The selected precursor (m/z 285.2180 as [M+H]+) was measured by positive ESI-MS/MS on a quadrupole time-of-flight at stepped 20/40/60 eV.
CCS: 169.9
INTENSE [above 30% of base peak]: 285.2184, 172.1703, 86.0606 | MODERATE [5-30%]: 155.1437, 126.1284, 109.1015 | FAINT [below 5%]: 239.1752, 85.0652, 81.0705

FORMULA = C15H28N2O3
GROUPS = amide; secondary amine; morpholine
SMILES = CCOC1CC(NC(=O)C2COCCN2)C1(CC)CC
